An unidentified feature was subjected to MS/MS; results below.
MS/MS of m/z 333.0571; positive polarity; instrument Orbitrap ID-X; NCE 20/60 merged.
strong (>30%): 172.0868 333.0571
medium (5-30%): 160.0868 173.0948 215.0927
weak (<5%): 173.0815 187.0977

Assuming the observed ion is [M+H]+, M is 333.0571 - 1.0073 = 332.0498 Da.
Mass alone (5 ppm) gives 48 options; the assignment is C15H13ClN4OS, error -0.1 ppm, RDBE 11.
Top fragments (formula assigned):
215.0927 C11H11N4O+, loss of C4H3ClS
187.0977 C10H11N4+, loss of C5H3ClOS
173.0948 C10H11N3+, loss of C5H3ClNOS
172.0868 C10H10N3+, loss of C5H4ClNOS
160.0868 C9H10N3+, loss of C6H4ClNOS
Which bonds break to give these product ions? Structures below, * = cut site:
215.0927 *C(=O)NCc1cc(-c2ccncc2)nn1C
187.0977 *NCc1cc(-c2ccncc2)nn1C
173.0948 *Cc1cc(-c2ccncc2)nn1C
172.0868 *Cc1cc(-c2ccncc2)nn1C
Result: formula C15H13ClN4OS, SMILES Cn1nc(-c2ccncc2)cc1CNC(=O)c1ccc(Cl)s1
